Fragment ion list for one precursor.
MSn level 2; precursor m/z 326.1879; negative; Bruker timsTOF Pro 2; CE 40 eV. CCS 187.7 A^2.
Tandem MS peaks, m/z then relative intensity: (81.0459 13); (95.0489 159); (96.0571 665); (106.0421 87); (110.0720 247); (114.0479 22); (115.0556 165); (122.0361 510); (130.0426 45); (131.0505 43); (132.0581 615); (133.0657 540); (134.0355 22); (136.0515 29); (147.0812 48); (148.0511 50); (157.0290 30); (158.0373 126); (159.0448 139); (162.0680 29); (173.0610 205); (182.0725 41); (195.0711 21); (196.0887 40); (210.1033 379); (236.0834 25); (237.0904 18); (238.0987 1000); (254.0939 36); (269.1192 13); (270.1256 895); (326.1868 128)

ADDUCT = [M-H]-
FORMULA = C19H25N3O2
SMILES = COc1ccccc1C1CC1C(=O)Nc1cc(C)nn1C(C)(C)C
